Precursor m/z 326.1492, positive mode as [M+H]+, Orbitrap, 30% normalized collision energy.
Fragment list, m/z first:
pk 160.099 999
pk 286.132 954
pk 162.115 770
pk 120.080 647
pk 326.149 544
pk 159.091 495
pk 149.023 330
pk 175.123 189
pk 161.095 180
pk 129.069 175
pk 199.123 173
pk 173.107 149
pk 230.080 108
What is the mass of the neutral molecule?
325.1426
Parent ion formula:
C18H20N3O3+
State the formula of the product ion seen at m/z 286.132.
C16H18N2O3+
m/z 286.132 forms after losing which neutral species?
C2H2N
Which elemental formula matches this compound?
C18H19N3O3
Predicted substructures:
tertiary amine; aniline nitrogen; nitrile; benzene ring; piperazine
Putative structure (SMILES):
c1(N2CCN(Cc3cc(=O)c(OCC#N)co3)CC2)ccccc1
